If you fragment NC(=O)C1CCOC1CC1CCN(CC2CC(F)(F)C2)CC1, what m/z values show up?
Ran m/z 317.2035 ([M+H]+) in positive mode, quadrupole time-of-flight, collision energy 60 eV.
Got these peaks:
77.039 0.32 C6H5+; 79.054 0.40 C6H7+; 80.050 0.14; 81.070 0.23 C6H9+; 82.065 0.52 C5H8N+; 84.082 0.14 C5H10N+; 85.045 1.00 C5H6F+; 91.055 0.19; 93.070 0.15; 94.066 0.57 C6H8N+; 95.086 0.12 C7H11+; 108.082 0.28; 114.072 0.22 C6H9FN+; 122.097 0.21; 134.079 0.21 C6H10F2N+; 186.110 0.19 C10H14F2N+
